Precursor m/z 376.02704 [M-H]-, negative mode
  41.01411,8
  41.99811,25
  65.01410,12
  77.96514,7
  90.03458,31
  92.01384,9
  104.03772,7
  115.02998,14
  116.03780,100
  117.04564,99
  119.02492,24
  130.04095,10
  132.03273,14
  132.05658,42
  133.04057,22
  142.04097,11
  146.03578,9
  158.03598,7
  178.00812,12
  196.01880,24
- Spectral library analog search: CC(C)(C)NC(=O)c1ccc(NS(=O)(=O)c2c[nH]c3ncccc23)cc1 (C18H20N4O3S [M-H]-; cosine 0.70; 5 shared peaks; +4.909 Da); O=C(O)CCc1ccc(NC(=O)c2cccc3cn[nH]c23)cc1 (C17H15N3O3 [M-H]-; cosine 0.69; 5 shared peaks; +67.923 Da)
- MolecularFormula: C15H12ClN5O3S
- Which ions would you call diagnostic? 41.99811 = cyanate
- 2D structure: O=C(Cc1ccc(Cl)cc1)NS(=O)(=O)c1cccc(-n2cnnn2)c1
- Instrument: Orbitrap ID-X
- CE: NCE 60%
